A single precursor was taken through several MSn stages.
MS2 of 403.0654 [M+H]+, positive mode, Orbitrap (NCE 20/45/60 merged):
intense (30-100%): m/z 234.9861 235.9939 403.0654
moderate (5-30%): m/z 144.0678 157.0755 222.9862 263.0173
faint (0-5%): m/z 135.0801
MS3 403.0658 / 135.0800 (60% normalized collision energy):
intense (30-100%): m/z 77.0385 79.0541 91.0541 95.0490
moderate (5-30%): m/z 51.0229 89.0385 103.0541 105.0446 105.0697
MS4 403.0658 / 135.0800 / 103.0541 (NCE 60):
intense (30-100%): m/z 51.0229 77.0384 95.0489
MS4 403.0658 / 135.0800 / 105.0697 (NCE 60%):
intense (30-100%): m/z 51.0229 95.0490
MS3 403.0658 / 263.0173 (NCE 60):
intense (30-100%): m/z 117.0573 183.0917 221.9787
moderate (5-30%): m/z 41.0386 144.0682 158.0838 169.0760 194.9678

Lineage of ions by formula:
C19H20BrN2O3+, minus C10H9BrN2O2 gives C9H11O+, minus CH4O gives C8H7+
C19H20BrN2O3+, minus C10H9BrN2O2 gives C9H11O+, minus CH2O gives C8H9+
C19H20BrN2O3+, minus C7H8O3 gives C12H12BrN2+
{"formula": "C19H19BrN2O3", "smiles": "COc1ccc(OCC(O)Cn2cnc(-c3ccc(Br)cc3)c2)cc1"}
